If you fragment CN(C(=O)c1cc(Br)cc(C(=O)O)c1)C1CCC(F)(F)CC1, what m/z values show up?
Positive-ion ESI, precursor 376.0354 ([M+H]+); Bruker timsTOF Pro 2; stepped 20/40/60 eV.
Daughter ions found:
- DOMINANT: 226.935,257.977,356.030,376.036
- INTERMEDIATE: 79.054,99.061,142.950,198.939
CCS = 179.2
